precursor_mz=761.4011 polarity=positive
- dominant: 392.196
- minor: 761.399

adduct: [2M+Na]+
formula: C21H27N3O3
precursor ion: C42H54N6NaO6+
rdbe: 10
instrument: Bruker timsTOF Pro 2
collision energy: 20 eV
ccs: 283.5
